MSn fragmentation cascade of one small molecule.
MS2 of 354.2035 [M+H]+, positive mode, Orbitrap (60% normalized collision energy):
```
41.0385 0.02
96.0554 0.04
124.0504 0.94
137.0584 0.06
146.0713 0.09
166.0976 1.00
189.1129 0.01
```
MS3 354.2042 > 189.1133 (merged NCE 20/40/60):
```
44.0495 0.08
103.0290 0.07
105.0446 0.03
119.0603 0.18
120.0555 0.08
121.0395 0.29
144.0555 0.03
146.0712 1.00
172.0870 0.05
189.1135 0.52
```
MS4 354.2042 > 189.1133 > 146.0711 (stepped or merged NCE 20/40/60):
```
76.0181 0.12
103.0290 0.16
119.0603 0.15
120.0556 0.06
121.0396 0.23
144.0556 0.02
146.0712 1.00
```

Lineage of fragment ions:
C18H24N7O+ -(C8H11N3O)-> C10H13N4+ -(C2H5N)-> C8H8N3+
formula	C18H23N7O
smiles	CCCc1cc(NC(=O)N2CCN(c3ccc(C#N)cn3)CC2)n(C)n1
